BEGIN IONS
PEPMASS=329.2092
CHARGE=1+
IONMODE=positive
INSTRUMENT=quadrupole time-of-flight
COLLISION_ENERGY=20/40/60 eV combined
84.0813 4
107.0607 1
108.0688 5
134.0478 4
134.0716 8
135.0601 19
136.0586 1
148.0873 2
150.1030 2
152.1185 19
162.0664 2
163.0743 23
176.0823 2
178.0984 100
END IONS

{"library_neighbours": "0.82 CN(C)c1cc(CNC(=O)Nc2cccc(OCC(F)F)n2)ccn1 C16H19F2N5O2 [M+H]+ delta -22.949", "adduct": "[M+H]+", "formula": "C17H24N6O", "precursor_ion": "C17H25N6O+", "groups": "urea, pyridine, piperidine, pyrazole", "smiles": "Cc1ccc(NC(=O)N2CCC(n3cccn3)CC2)c(N(C)C)n1"}
